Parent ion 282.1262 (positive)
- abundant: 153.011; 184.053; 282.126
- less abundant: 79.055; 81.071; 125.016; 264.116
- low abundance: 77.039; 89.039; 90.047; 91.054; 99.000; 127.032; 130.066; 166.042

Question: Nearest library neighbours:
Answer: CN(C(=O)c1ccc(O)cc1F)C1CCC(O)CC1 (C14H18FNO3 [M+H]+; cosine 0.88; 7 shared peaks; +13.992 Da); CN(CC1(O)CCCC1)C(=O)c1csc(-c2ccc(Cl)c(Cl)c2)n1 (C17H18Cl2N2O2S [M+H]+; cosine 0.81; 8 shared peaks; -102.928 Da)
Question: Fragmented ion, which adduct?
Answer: [M+H]+
Question: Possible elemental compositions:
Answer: C15H20ClNO2 (+2.4 ppm), C11H13F2N7 (-4.0 ppm), C13H16FN3O3 (+4.8 ppm), C7H17FN7O2P (+8.5 ppm); 24 CHNOPSFCl formulas within 10 ppm
Question: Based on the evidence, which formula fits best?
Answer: C15H20ClNO2
Question: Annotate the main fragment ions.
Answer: 264.116 C15H19ClNO+, 184.053 C9H11ClNO+, 166.042 C9H9ClN+, 153.011 C8H6ClO+, 125.016 C7H6Cl+, 81.071 C6H9+, 79.055 C6H7+
Question: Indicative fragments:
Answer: 125.016 = chlorobenzyl
Question: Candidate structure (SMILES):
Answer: Cc1c(Cl)cccc1C(=O)N(C)C1CCC(O)CC1
Question: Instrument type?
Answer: Bruker timsTOF Pro 2
Question: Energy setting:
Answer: stepped 20/40/60 eV
Question: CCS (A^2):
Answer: 165.1
